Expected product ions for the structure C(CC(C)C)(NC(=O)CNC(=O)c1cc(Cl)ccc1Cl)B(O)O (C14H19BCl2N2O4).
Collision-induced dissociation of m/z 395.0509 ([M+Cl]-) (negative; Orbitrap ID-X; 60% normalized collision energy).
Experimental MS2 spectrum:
41.998 ... 31 CNO-
42.999 ... 65 BO2-
189.993 ... 100
195.093 ... 54
